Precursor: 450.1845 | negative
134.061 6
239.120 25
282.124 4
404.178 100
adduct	[M+HCOO]-
neutral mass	405.1853
formula	C24H24FN3O2
smiles	c1cccc(CN(Cc2cccc(C(N)=O)c2)C(=O)NCCc2ccc(F)cc2)c1
instrument	Bruker timsTOF Pro 2
collision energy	stepped 20/40/60 eV
ccs	207.4
